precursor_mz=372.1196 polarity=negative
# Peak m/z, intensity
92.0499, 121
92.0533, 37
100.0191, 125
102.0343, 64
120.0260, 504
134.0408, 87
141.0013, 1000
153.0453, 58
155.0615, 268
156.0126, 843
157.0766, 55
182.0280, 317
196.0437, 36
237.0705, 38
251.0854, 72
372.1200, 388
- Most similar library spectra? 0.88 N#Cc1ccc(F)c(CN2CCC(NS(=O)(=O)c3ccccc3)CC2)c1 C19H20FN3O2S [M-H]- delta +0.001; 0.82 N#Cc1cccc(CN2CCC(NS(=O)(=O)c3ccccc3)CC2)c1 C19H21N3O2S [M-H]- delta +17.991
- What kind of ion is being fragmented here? [M-H]-
- Neutral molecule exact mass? 373.1260
- Formula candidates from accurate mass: C10H23N5O8S (+0.4 ppm), C17H14F3N7 (+1.6 ppm), C19H20FN3O2S (+2.3 ppm), C21H18F3NO2 (-5.6 ppm), C13H23Cl2F2N5O (+5.6 ppm); 105 CHNOPSFCl formulas within 10 ppm
- Proposed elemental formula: C19H20FN3O2S
- Best-matching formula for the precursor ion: C19H19FN3O2S-
- Connectivity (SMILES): C(c1ccc(C#N)cc1F)N1CCC(NS(=O)(=O)c2ccccc2)CC1
- Instrument: Bruker timsTOF Pro 2
- Collision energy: 40 eV
- CCS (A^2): 193.9
